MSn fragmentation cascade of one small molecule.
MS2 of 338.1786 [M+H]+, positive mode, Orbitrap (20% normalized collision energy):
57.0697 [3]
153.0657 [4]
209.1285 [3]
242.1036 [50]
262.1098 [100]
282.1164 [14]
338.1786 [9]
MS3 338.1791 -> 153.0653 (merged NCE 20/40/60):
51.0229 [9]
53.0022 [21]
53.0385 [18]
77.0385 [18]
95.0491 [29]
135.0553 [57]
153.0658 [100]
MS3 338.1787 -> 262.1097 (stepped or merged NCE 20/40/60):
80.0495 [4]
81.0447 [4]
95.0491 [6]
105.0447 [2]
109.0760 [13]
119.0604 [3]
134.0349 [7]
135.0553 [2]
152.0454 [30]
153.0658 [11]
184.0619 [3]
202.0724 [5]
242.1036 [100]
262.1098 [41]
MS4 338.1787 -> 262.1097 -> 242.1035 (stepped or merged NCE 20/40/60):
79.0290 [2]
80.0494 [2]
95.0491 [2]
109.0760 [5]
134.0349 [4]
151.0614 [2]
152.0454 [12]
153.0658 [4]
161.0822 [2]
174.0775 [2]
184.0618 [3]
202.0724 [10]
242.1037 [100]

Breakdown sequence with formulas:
C16H22F2N5O+ -(C4H9F)-> C12H13FN5O+ -(FH)-> C12H12N5O+
Q: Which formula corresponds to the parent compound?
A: C16H21F2N5O
Q: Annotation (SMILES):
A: Cc1[nH]nc(C(F)F)c1NC(=O)c1cc(C2CC2)n(C(C)(C)C)n1
